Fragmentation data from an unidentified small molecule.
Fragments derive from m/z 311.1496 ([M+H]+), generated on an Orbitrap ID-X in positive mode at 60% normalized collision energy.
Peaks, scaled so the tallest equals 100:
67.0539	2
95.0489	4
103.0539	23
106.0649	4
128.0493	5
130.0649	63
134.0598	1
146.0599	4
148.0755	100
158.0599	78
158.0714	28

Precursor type [M+H]+; M(neutral) = 311.1496 - 1.0073 = 310.1423 Da.
formula_candidates=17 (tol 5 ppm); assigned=C17H18N4O2; error=-2.1 ppm; rdbe=11
Going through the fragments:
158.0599 C10H8NO+, loss of C7H11N3O
146.0599 C9H8NO+, loss of C8H11N3O
130.0649 C9H8N+, loss of C8H11N3O2
128.0493 C9H6N+, loss of C8H13N3O2
95.0489 C6H7O+, loss of C11H12N4O
Portions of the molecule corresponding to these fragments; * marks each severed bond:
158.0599 *C(=O)c1cccc2c1ccn2C
146.0599 *C(=O)c1cccc2c1ccn2*
130.0649 *c1cccc2c1ccn2C
128.0493 *c1cccc2c1ccn2C
What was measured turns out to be Cn1ccc2c(C(=O)N3CCC(c4ncon4)CC3)cccc21, i.e. C17H18N4O2.
